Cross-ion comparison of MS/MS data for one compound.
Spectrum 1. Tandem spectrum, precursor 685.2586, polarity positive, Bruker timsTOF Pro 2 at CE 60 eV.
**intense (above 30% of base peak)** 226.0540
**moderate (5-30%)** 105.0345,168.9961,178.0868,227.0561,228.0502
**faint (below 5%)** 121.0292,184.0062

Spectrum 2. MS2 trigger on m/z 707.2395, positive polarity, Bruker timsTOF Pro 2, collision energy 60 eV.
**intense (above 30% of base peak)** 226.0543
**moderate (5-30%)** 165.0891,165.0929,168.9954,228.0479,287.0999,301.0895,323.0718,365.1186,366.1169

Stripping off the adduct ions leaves 342.1257 from 685.2586 as [2M+H]+; 342.1251 from 707.2395 as [2M+Na]+.
1. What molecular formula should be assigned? C15H22N2O5S
2. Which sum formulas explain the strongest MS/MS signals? from the [2M+Na]+ precursor, 226.0543 C10H12NO3S+; 168.9954 C7H5O3S+
3. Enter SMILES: CC(C)NS(=O)(=O)c1cccc(C(=O)NCC(=O)OC(C)C)c1
